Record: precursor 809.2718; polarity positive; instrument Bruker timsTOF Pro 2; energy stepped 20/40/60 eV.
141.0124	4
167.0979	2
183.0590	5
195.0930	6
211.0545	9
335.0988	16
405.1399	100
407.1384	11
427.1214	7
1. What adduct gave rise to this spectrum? [2M+H]+
2. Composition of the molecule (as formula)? C19H21FN4O3S
3. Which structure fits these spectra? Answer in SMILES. CC(C)C(=O)Nc1nc(CC(=O)N2CCNC(=O)C2c2ccccc2F)cs1
